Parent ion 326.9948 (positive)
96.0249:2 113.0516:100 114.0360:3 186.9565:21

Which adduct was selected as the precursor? [M+H]+. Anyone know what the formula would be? C13H9BrF2N2O. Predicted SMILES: O=C(Cc1cc(Br)ccc1F)Nc1ccncc1F. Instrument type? Bruker timsTOF Pro 2. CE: 40 eV. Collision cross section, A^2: 165.7.
